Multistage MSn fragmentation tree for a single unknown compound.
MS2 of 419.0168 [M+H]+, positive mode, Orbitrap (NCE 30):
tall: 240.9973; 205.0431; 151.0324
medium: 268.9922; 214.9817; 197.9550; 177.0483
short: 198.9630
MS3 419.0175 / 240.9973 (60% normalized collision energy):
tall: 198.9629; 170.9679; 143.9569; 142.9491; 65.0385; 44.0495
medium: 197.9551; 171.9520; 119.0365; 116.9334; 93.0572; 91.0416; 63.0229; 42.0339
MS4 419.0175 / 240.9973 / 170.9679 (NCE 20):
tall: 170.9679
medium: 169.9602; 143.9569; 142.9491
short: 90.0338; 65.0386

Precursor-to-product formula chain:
C17H16BrN4O2S+, minus C8H6N2OS gives C9H10BrN2O+, minus C3H4NO gives C6H6BrN+
Neutral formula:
C17H15BrN4O2S
Putative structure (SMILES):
CC(Sc1nc2ccccc2[nH]1)C(=O)NN=Cc1cc(Br)ccc1O
What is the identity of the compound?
KH7
